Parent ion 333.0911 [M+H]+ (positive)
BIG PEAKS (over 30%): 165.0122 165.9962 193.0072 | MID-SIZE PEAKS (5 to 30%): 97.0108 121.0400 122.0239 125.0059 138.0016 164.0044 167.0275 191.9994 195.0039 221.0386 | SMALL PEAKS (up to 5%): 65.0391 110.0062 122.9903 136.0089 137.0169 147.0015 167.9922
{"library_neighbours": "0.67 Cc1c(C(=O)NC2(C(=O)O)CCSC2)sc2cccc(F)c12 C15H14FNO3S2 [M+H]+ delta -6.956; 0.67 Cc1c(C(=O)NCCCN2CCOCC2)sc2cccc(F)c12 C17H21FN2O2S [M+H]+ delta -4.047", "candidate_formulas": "C16H16N2O4S (+2.2 ppm), C19H15F3S (-2.5 ppm), C13H14F2N2O6 (+5.5 ppm); 88 CHNOPSFCl formulas within 10 ppm", "formula": "C16H16N2O4S", "fragments": "221.0386 C10H9N2O2S+, 193.0072 C8H5N2O2S+, 165.0122 C7H5N2OS+", "groups": "carboxylic acid; amide; benzene ring; thiazole", "smiles": "O=C(O)C1(C(=O)Nc2nc3ccc(OCC)cc3s2)CC=CC1", "instrument": "Bruker timsTOF Pro 2", "collision_energy": "60 eV", "ccs": "178.8"}
